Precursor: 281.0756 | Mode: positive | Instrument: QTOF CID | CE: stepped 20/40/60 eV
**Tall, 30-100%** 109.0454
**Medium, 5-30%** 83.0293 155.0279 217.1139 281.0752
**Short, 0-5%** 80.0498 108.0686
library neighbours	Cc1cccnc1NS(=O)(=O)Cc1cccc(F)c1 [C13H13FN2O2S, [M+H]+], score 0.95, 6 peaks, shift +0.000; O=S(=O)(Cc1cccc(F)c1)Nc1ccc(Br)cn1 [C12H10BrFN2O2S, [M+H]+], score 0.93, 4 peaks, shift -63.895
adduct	[M+H]+
formula	C13H13FN2O2S
groups	sulfonamide, benzene ring, pyridine, aryl fluoride
smiles	Cc1cccc(NS(=O)(=O)Cc2cccc(F)c2)n1
